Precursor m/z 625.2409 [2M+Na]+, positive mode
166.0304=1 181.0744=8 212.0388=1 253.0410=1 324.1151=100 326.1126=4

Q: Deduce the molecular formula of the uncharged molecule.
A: C16H19N3OS
Q: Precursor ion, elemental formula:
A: C32H38N6NaO2S2+
Q: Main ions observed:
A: 324.1151 C16H19N3NaOS+, 181.0744 C10H10N2Na+
Q: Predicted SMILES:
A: Cc1cccc(-n2ccnc2SCC(=O)N2CCCC2)c1
Q: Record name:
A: 2-{[1-(3-methylphenyl)-1H-imidazol-2-yl]sulfanyl}-1-(pyrrolidin-1-yl)ethan-1-one
Q: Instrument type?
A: Bruker timsTOF Pro 2
Q: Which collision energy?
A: 20/40/60 eV combined
Q: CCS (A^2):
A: 259.2
